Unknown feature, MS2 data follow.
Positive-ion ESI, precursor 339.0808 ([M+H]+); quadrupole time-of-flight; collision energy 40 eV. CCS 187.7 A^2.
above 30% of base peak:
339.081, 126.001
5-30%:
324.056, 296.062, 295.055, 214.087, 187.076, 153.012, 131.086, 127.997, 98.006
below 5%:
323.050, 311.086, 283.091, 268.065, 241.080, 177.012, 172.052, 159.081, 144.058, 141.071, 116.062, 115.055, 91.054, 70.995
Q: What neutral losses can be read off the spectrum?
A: CH3 (a methyl radical) to 324.056
Q: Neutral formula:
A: C18H14N2O3S
Q: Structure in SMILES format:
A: CC(C)c1cc(=O)oc2cc(Oc3ncnc4ccsc34)ccc12
Q: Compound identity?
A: 4-(propan-2-yl)-7-{thieno[3,2-d]pyrimidin-4-yloxy}-2H-chromen-2-one
